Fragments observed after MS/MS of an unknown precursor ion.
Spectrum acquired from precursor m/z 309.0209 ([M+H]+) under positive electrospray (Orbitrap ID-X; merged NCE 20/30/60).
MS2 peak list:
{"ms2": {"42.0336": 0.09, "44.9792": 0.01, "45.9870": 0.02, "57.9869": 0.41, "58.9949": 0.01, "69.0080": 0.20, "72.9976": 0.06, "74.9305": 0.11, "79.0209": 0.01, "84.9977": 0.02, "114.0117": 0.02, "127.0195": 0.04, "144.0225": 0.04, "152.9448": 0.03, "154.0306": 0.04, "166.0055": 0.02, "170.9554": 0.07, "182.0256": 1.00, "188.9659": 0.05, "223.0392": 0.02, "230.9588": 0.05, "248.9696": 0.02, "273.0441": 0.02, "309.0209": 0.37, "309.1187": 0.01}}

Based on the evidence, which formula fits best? C12H9ClN4O2S
Top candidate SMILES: Cc1nnc2sc(COc3ccccc3Cl)nn2c1=O
What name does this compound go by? 7-[(2-chlorophenoxy)methyl]-3-methyl-4H-[1,3,4]thiadiazolo[2,3-c][1,2,4]triazin-4-one
